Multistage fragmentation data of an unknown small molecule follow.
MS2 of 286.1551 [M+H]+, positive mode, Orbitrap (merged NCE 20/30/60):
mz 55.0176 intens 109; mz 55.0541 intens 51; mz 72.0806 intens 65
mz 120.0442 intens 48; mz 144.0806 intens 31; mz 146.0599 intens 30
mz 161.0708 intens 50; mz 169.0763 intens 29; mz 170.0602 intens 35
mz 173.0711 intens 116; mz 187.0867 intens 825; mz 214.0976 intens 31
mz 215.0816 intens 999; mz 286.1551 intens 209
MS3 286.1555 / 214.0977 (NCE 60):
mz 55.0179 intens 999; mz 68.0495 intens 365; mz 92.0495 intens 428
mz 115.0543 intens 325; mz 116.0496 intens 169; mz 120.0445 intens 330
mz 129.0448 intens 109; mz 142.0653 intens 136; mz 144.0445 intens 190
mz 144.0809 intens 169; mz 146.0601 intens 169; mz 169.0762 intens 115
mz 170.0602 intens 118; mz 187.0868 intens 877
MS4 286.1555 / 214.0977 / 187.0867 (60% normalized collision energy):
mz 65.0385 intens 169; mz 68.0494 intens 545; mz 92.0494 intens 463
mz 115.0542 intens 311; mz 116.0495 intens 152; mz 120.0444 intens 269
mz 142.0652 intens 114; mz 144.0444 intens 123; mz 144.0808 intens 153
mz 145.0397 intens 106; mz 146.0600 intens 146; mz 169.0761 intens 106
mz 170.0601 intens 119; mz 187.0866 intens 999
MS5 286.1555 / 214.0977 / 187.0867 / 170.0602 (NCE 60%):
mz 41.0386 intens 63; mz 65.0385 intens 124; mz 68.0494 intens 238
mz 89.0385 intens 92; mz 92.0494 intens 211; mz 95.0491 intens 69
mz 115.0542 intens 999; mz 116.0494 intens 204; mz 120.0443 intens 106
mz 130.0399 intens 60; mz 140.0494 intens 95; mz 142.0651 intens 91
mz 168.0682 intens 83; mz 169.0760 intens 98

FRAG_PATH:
C16H20N3O2+, minus C4H8O gives C12H12N3O+, minus CHN gives C11H11N2O+, minus H3N gives C11H8NO+
formula	C16H19N3O2
smiles	CC1CC1NC(=O)CCCc1nc2ccccc2c(=O)[nH]1
